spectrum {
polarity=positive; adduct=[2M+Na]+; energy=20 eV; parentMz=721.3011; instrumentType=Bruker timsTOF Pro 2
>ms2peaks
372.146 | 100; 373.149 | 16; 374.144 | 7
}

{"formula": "C18H24ClN3O2"}
